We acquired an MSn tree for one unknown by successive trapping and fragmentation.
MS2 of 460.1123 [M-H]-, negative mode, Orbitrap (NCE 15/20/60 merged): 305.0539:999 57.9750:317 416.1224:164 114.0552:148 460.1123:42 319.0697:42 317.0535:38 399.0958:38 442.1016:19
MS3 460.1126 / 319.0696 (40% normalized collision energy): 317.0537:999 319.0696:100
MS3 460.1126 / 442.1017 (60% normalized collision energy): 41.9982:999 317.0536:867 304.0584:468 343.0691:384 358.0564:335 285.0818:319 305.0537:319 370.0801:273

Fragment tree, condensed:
C25H19FN3O3S-, minus C6H7NO3 gives C19H12FN2S-
C25H19FN3O3S-, minus H2O gives C25H17FN3O2S-
formula	C25H20FN3O3S
smiles	N#Cc1c(-c2ccc(F)cc2)cc(-c2ccccc2)nc1SCC(=O)N1CCCC1C(=O)O
